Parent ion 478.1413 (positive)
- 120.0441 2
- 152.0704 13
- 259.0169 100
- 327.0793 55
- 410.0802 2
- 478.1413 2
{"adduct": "[M+H]+", "candidate_formulas": "C31H18F3NO (-0.1 ppm), C29H15N7O (+0.5 ppm), C25H23N3O5S (-3.8 ppm); 171 CHNOPSFCl formulas within 5 ppm", "formula": "C25H23N3O5S", "precursor_ion": "C25H24N3O5S+", "groups": "ester; amide; methoxy; thioether; benzene ring; furan; pyrimidine", "smiles": "c1ccc(NC(=O)CSc2nc3c(oc4ccccc43)c(=O)n2C2CCCC2)c(C(=O)OC)c1", "instrument": "Orbitrap ID-X", "collision_energy": "15% (normalized)"}
